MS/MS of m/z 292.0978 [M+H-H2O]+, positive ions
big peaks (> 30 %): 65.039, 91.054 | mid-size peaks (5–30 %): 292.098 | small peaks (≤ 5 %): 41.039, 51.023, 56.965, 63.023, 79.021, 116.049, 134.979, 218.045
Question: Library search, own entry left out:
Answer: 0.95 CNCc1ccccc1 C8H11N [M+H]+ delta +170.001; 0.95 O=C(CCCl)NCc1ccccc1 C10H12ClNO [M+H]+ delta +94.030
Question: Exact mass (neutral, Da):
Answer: 309.1001
Question: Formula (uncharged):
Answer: C18H15NO4
Question: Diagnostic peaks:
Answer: 91.054 = benzyl/tropylium
Question: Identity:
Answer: 7ACC2
Question: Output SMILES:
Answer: CN(Cc1ccccc1)c1ccc2cc(C(=O)O)c(=O)oc2c1
Question: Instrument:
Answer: Orbitrap ID-X, MSn scans merged into one pseudo-MS2
Question: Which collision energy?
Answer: merged NCE 20/40/45/60
